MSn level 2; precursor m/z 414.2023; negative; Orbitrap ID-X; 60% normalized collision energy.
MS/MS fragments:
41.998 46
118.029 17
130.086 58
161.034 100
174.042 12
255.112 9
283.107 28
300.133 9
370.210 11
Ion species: [M-H]-. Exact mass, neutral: 415.2107. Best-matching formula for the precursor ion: C22H28N3O5-. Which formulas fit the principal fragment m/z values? 370.210 C21H28N3O3-, 283.107 C16H15N2O3-, 161.034 C8H5N2O2-, 130.086 C6H12NO2-, 41.998 CNO-. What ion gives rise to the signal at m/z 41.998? CNO-. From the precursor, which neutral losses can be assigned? CO2 (carbon dioxide) to 370.210. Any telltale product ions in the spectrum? 41.998 = cyanate. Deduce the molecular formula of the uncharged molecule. C22H29N3O5. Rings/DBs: 10. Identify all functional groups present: carboxylic acid; amide; benzene ring; pyrimidine. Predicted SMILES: CC(C)CC(NC(=O)C1CCC(Cn2c(=O)[nH]c3ccccc3c2=O)CC1)C(=O)O.
